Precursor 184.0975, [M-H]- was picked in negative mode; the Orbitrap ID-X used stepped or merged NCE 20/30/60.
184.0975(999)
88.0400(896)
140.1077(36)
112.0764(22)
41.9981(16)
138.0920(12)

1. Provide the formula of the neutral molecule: C9H15NO3
2. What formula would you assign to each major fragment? 140.1077 C8H14NO-, 88.0400 C3H6NO2-
3. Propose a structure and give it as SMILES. CC(NC(=O)C1CCCC1)C(=O)O
4. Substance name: 2-(cyclopentylformamido)propanoic acid
